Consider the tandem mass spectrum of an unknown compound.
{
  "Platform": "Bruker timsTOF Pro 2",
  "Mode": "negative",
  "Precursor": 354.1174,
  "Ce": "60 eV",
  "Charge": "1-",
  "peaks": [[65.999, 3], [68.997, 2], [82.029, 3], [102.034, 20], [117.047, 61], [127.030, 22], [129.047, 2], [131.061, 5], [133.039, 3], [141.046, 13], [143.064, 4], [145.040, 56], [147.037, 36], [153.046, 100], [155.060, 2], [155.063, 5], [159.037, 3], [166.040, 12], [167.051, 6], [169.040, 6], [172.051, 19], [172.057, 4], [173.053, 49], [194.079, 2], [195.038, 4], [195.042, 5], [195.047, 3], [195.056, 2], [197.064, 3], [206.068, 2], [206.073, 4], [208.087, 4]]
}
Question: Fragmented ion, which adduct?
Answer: [M-H]-
Question: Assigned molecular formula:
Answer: C15H16F3N5O2
Question: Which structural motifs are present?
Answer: amide, aniline nitrogen, benzene ring, trifluoromethyl
Question: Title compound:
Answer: 1-(oxolan-3-yl)-N-{2-[(2,2,2-trifluoroethyl)amino]phenyl}-1H-1,2,3-triazole-4-carboxamide
Question: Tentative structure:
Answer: O=C(Nc1ccccc1NCC(F)(F)F)c1cn(C2CCOC2)nn1
